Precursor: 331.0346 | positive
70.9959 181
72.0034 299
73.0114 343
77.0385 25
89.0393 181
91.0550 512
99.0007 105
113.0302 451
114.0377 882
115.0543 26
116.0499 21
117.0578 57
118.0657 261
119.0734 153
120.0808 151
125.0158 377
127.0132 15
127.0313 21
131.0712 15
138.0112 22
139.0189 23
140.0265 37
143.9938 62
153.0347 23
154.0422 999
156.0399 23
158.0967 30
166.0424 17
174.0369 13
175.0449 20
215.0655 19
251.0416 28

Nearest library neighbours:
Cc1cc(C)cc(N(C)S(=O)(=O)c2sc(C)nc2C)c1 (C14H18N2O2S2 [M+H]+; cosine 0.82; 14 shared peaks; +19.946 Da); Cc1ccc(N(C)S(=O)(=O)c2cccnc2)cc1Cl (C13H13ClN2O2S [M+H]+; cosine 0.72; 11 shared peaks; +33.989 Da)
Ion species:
[M+H]+
Give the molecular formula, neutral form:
C13H15ClN2O2S2
Index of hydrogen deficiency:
7
Detected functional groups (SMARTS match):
aniline nitrogen, sulfonamide, benzene ring, thiazole, aryl chloride
Proposed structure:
Cc1nc(C)c(S(=O)(=O)N(C)c2ccc(C)c(Cl)c2)s1
Which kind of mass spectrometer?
Bruker timsTOF Pro 2
Which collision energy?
60 eV
Collision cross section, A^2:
171.1
